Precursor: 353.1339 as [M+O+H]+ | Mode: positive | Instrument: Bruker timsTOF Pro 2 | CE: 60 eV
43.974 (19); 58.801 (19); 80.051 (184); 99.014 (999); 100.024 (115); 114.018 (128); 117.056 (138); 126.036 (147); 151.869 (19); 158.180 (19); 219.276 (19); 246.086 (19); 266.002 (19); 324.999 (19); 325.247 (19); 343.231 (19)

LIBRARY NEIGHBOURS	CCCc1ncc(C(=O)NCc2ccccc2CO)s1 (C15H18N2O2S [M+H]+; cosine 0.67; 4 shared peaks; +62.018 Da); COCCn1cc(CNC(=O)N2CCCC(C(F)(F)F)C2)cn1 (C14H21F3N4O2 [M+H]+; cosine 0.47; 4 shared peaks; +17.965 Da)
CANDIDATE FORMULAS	C17H24N2OS2 (-3.9 ppm), C12H24N4O3S2 (+8.1 ppm), C13H25Cl2F3N2 (-8.9 ppm); 64 CHNOPSFCl formulas within 10 ppm
FORMULA	C17H24N2OS2
FRAGMENTS	126.036 C6H8NS+; 99.014 C4H5NS+; 80.051 C5H6N+
RDBE	7
GROUPS	alcohol; tertiary amine; pyrrolidine; thiophene; thiazole
SMILES	c1cc(C2CN(Cc3cnc(CC(C)C)s3)CC2CO)cs1
NAME	[(3S,4R)-1-{[2-(2-methylpropyl)-1,3-thiazol-5-yl]methyl}-4-(thiophen-3-yl)pyrrolidin-3-yl]methanol
